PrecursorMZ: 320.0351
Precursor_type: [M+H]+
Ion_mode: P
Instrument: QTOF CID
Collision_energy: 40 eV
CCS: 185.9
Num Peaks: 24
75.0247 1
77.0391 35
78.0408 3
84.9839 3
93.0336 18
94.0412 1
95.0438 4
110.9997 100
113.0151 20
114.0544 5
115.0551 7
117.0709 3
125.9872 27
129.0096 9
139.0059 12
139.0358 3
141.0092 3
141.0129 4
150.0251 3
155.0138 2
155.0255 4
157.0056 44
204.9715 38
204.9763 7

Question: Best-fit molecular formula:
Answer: C12H14ClNO5S
Question: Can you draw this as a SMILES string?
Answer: c1(OC)cc(Cl)ccc1S(=O)(=O)N(CC=C)CC(=O)O
